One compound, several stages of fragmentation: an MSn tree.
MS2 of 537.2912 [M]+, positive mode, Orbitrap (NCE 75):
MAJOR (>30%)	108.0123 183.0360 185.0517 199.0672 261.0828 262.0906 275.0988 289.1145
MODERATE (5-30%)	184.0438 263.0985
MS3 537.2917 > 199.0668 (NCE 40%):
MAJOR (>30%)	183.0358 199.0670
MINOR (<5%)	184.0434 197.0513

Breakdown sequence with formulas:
C36H42O2P+ -(C23H30O2)-> C13H12P+
Formula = C36H42O2P+
Smiles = CC1=C(C)C(=O)C(CCCCCCCCCC[P+](c2ccccc2)(c2ccccc2)c2ccccc2)=CC1=O
Name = SKQ-1 ion
